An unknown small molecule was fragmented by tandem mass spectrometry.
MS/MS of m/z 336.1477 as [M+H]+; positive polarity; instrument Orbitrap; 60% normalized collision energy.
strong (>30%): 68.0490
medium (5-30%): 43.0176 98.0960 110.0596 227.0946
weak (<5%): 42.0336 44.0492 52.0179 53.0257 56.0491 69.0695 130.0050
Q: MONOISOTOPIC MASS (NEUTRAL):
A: 335.1401
Q: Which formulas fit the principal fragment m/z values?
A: 110.0596 C6H8NO+, 98.0960 C6H12N+, 68.0490 C4H6N+
Q: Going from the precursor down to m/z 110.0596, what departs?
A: C11H15ClN2O
Q: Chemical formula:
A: C17H22ClN3O2
Q: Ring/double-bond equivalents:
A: 8
Q: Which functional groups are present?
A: tertiary amine; pyridine; piperidine; aryl chloride
Q: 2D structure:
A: Cc1noc(C)c1CN1CCC(COc2ccncc2Cl)CC1
